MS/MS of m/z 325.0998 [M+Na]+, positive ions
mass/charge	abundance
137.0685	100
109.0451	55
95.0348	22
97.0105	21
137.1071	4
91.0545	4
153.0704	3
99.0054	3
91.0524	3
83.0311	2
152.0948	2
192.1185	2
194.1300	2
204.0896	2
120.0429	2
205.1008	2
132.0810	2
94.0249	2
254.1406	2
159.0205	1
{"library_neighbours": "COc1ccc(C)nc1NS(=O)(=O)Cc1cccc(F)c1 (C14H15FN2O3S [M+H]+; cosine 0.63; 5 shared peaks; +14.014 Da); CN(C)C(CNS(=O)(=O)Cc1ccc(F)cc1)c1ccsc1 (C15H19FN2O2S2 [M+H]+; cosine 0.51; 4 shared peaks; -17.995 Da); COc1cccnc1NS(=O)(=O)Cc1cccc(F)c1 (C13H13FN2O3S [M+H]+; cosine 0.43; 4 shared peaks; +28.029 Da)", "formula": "C13H19FN2O3S", "fragments": "137.0685 C5H10N2NaO+, 109.0451 C7H6F+, 91.0545 C7H7+", "diagnostic_ions": "109.0451 = fluorobenzyl, 91.0545 = benzyl/tropylium", "smiles": "CCNC(=O)CN(CC)S(=O)(=O)Cc1ccccc1F", "name": "N-ethyl-2-[N-ethyl(2-fluorophenyl)methanesulfonamido]acetamide", "instrument": "Bruker timsTOF Pro 2", "collision_energy": "40 eV", "ccs": "172.1"}
